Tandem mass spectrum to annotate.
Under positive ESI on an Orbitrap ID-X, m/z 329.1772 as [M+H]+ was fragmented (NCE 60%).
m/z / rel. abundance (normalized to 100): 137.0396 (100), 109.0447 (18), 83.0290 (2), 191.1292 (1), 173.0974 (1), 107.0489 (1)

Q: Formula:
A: C18H21FN4O
Q: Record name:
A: 3-(5-cyclopropyl-1H-1,2,4-triazol-3-yl)-1-(2-fluoro-3-methylbenzoyl)piperidine
Q: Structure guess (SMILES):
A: Cc1cccc(C(=O)N2CCCC(c3n[nH]c(C4CC4)n3)C2)c1F
